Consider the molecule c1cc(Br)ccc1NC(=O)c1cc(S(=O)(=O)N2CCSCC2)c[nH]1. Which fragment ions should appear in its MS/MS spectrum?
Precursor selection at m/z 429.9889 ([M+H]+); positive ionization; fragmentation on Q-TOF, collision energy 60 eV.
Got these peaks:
93.057 6 C6H7N+
102.038 10 C4H8NS+
108.007 10
108.033 7 C5H4N2O+
110.084 5
129.056 5
155.975 5 C5H2NO3S+
170.968 100
